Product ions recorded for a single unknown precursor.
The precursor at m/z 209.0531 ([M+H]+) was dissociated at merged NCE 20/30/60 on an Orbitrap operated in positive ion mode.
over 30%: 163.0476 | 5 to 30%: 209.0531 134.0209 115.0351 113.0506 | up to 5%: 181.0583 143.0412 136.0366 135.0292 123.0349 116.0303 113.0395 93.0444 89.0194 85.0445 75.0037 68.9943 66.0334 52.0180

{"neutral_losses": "CH2O2 (formic acid (or H2O + CO)) to 163.0476", "formula": "C7H7F3N2O2", "rdbe": "4", "smiles": "Cc1cc(C(F)(F)F)nn1CC(=O)O"}
